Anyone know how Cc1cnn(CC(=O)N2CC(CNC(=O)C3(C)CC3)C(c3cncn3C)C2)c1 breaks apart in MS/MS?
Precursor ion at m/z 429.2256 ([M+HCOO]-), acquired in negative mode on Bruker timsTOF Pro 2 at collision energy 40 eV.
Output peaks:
98.061=38,138.067=100,244.146=64,261.172=27,
272.152=4,284.152=29,383.222=85
